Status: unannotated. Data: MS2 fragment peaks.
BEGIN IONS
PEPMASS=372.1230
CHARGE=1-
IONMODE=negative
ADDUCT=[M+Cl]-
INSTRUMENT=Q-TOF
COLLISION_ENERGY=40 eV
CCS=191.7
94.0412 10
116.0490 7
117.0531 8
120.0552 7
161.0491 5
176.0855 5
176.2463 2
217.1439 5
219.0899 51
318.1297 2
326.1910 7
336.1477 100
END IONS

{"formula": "C18H19N5O2", "groups": "amide; pyridine; pyrimidine", "smiles": "O=C(NC1CCOCC1Nc1ccncn1)c1cc2ccccn2c1"}
